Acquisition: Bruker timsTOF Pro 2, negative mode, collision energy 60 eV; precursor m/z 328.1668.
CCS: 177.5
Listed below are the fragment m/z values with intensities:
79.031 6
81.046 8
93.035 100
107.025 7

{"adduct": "[M-H]-", "fragments": "107.025 C5H3N2O-; 93.035 C6H5O-; 81.046 C4H5N2-", "formula": "C18H23N3O3", "rdbe": "9", "name": "1-[2,2-dimethyl-6-(phenoxymethyl)morpholin-4-yl]-2-(1H-pyrazol-5-yl)ethan-1-one", "smiles": "O(CC1CN(C(=O)Cc2ccn[nH]2)CC(C)(C)O1)c1ccccc1"}
